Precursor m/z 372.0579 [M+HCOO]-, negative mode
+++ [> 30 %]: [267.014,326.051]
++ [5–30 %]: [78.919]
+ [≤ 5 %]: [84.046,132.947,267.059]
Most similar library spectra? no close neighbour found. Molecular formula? C13H18BrN3O2. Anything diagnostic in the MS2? 78.919 = bromide. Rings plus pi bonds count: 6. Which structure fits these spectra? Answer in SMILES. OC1(CC(N)=O)CCCN(c2ncc(Br)cc2C)C1. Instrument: Bruker timsTOF Pro 2. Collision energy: 20/40/60 eV combined. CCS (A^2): 177.0.
